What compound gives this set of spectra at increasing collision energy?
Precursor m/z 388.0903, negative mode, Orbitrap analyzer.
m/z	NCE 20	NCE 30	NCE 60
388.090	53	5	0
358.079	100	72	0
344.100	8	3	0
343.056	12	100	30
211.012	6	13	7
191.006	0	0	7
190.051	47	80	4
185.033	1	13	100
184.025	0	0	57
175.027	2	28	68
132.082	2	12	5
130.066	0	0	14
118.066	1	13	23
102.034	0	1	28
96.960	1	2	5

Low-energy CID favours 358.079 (C18H11F3N3O2-), whereas high-energy CID favours 185.033 (C8H4F3N2-).
Adduct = [M-H]-
Fragments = 358.079 C18H11F3N3O2-; 211.012 C9H2F3N2O-; 190.051 C10H8NO3-; 185.033 C8H4F3N2-; 184.025 C8H3F3N2-; 132.082 C9H10N-; 130.066 C9H8N-; 118.066 C8H8N-
Formula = C19H14F3N3O3
Smiles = CN1C(=O)N(c2ccc(C#N)c(C(F)(F)F)c2)C(=O)C1(CO)c1ccccc1
